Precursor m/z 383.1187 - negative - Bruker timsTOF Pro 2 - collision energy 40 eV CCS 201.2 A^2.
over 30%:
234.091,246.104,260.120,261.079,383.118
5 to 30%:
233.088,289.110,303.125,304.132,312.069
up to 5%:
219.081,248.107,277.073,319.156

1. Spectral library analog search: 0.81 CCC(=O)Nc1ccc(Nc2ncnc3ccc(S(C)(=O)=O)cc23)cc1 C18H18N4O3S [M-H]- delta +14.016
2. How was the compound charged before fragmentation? [M-H]-
3. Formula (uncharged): C19H20N4O3S
4. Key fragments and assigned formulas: 304.132 C18H16N4O-; 303.125 C18H15N4O-; 289.110 C17H13N4O-; 261.079 C15H9N4O-
5. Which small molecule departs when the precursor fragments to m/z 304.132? CH3O2S
6. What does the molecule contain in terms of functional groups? amide; sulfone; aniline nitrogen; benzene ring; pyrimidine
7. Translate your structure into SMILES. CC(C)C(=O)Nc1ccc(Nc2ncnc3ccc(S(C)(=O)=O)cc23)cc1
